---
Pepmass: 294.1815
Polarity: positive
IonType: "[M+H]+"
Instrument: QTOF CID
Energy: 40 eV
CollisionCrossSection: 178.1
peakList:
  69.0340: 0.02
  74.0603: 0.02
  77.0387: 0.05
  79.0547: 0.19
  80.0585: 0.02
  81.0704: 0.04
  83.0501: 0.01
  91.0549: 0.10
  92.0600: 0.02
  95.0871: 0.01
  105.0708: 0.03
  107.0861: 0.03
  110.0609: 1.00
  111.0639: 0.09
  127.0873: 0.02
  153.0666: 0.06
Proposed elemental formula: C15H23N3O3. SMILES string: Cc1nc(CNC(=O)NC2CCOC(C3CC3)C2)oc1C.
